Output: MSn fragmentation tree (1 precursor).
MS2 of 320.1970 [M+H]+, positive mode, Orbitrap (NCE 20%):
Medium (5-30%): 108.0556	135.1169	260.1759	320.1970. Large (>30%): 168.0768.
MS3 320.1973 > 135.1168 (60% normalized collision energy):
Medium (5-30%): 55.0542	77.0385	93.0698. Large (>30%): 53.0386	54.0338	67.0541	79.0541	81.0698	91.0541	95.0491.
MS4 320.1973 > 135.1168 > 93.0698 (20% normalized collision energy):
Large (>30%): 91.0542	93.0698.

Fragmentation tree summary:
C17H26N3O3+ -(C7H11N3O3)-> C10H15+ -(C3H6)-> C7H9+
Formula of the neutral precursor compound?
C17H25N3O3
Elucidated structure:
COC(=O)C1c2cn[nH]c2CN1C(=O)CCC1CCCCCC1
